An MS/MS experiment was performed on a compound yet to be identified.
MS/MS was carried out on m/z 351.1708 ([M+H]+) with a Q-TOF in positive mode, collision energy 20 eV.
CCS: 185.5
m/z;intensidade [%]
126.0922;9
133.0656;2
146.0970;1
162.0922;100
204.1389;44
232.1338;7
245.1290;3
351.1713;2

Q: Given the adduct [M+H]+, what is the neutral mass? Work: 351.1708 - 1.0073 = 350.1635 Da.
With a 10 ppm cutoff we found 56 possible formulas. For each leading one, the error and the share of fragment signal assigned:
C14H22N8OS -0.6 ppm, 100%
C21H22N2O3 +1.4 ppm, 100%
C18H23FN2O4 -1.9 ppm, 100%
C11H20F2N8O3 +2.5 ppm, 100%
C16H23ClN6O +3.8 ppm, 100%
Candidate C21H22N2O3 preferred (+1.4 ppm, RDBE 12); candidates such as C14H22N8OS achieve the same coverage only with more heteroatom kinds.
Sub-formulas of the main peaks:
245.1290 C14H17N2O2+, loss of C7H6O
232.1338 C14H18NO2+, loss of C7H5NO
204.1389 C13H18NO+, loss of C8H5NO2
162.0922 C10H12NO+, loss of C11H11NO2
126.0922 C7H12NO+, loss of C14H11NO2
Rough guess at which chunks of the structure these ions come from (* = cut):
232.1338 *C(C)(C)C(=O)N1Cc2ccccc2OCC1C
162.0922 *N1Cc2ccccc2OCC1C
This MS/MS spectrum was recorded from CC1COc2ccccc2CN1C(=O)C(C)(C)Oc1ccc(C#N)cc1, which has the formula C21H22N2O3.
